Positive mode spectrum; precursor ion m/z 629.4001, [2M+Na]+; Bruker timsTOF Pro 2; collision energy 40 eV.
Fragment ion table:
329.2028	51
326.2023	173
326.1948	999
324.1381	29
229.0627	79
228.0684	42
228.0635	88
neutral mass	303.2059
precursor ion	C32H50N10NaO2+
fragments	326.1948 C16H25N5NaO+
formula	C16H25N5O
rdbe	7
groups	pyrazole
smiles	CCn1nc(C)c(CNc2nnc(C3CCCCC3)o2)c1C
name	5-cyclohexyl-N-[(1-ethyl-3,5-dimethyl-1H-pyrazol-4-yl)methyl]-1,3,4-oxadiazol-2-amine
